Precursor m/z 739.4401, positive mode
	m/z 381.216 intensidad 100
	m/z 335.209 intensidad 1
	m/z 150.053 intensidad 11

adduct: [2M+Na]+
formula: C21H30N2O3
fragments: 381.216 C21H30N2NaO3+, 150.053 C6H9NNaO2+
groups: carboxylic acid; amide; tertiary amine; benzene ring; piperidine; pyrrolidine
smiles: Cc1ccc(CCC2CCN(C(=O)CN3CCCC3C(=O)O)CC2)cc1
instrument: Bruker timsTOF Pro 2
collision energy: 20/40/60 eV combined
ccs: 285.8
